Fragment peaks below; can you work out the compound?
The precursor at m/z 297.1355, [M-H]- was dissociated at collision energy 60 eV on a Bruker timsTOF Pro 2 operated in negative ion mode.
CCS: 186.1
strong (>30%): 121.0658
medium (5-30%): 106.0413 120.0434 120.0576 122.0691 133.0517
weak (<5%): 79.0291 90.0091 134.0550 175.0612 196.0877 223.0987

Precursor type [M-H]-; M(neutral) = 297.1355 + 1.0073 = 298.1428 Da.
Of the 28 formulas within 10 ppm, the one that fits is C16H18N4O2 (-0.7 ppm, RDBE 10).
Fragment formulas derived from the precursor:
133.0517 C6H5N4-, loss of C10H12O2
121.0658 C8H9O-, loss of C8H8N4O
120.0576 C6H6N3-, loss of C10H11NO2
106.0413 C5H4N3-, loss of C11H13NO2
The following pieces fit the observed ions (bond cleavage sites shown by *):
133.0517 *Nc1c(C#N)c(C)nn1C
121.0658 *Oc1cc(C)cc(C)c1
120.0576 *c1c(C#N)c(C)nn1C
The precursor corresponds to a C16H18N4O2 species with structure Cc1cc(C)cc(OCC(=O)Nc2c(C#N)c(C)nn2C)c1.
